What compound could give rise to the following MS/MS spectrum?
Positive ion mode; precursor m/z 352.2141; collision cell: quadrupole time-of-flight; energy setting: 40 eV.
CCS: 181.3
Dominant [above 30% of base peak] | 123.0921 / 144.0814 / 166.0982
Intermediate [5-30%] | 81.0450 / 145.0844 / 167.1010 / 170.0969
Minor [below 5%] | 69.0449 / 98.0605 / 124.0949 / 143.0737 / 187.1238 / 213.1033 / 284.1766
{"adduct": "[M+H]+", "formula": "C20H25N5O", "smiles": "CC(CNC(=O)N1CCCn2c(cc3ccccc32)C1)Cn1cccn1"}
